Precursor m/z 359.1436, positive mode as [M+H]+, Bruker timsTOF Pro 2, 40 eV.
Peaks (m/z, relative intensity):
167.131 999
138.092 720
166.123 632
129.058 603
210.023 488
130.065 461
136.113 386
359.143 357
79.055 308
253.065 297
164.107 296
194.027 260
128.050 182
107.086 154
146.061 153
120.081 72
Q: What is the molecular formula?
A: C19H22N2O3S
Q: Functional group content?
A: sulfonamide, benzene ring, pyridine, morpholine
Q: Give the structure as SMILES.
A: O=S(=O)(c1cccc2ccncc12)N1CCOC2(CC3CCC2C3)C1
